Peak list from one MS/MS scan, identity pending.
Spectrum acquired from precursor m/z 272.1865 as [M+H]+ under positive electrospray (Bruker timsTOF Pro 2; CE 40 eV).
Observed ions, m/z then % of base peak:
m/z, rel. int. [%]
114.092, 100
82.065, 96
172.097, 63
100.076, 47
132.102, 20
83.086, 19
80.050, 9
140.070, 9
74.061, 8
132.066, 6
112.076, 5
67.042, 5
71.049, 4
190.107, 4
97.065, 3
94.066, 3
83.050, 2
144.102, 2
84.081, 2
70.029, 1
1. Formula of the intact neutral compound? C14H25NO4
2. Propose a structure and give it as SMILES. COC1CC(CO)N(C(=O)COC2CCCCC2)C1
